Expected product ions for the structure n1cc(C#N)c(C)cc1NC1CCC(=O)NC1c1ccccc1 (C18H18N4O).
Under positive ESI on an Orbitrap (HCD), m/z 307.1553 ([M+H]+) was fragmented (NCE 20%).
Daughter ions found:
134.0713 0.07; 174.0915 0.16; 248.1199 0.04; 262.1341 0.04; 290.1291 1.00; 307.1557 0.33
